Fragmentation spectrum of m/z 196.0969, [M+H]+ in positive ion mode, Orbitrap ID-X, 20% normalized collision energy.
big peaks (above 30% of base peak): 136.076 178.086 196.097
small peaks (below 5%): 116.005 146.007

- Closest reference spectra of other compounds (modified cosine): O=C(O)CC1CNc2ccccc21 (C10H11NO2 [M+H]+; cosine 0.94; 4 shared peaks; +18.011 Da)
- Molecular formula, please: C10H13NO3
- Parent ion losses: H2O (water) to 178.086, C2H4O2 (acetic acid) to 136.076
- SMILES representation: C1CCc2oc(C)nc2C1CC(=O)O
